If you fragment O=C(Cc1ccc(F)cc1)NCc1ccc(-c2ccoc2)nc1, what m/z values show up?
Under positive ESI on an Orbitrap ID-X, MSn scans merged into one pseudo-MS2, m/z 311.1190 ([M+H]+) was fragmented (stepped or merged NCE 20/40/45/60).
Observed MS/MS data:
51.0229:5[C4H3+] 53.0385:4 54.0338:2[C3H4N+] 77.0385:11[C6H5+] 83.0290:3 95.0490:23 102.0463:3[C8H6+] 103.0541:19[C8H7+] 105.0446:6[C6H5N2+] 109.0447:15[C7H6F+] 130.0650:20[C9H8N+] 131.0490:12[C9H7O+] 131.0728:5[C9H9N+] 145.0759:3[C9H9N2+] 158.0599:56[C10H8NO+] 159.0677:6[C10H9NO+] 173.0710:5[C10H9N2O+] 175.0866:13[C10H11N2O+] 293.1085:3[C18H14FN2O+] 311.1189:100[C18H16FN2O2+]
